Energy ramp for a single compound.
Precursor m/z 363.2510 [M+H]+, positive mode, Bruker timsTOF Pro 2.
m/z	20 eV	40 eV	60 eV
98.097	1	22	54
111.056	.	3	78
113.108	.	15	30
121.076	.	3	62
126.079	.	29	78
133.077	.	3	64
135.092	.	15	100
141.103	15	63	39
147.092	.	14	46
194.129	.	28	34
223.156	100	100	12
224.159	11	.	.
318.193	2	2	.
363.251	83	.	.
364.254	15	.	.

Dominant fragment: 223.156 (C11H19N4O+) at low energy, 135.092 (C8H11N2+) at high energy.
fragments	223.156 C11H19N4O+; 194.129 C10H16N3O+; 147.092 C9H11N2+; 141.103 C7H13N2O+; 135.092 C8H11N2+; 133.077 C8H9N2+; 121.076 C7H9N2+; 113.108 C6H13N2+
formula	C18H30N6O2
smiles	CC(=O)NCC1CN(C(=O)NCC2(N(C)C)CC2)CC1c1cncn1C
